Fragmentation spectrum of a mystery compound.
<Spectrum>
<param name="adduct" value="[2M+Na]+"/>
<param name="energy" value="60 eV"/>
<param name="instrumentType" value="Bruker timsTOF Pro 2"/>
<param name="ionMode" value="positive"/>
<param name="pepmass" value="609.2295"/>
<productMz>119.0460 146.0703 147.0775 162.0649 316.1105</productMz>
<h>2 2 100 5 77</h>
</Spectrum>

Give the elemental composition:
C14H19N3O2S
2D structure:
CCn1c(C)nnc1CS(=O)(=O)c1ccc(C)c(C)c1
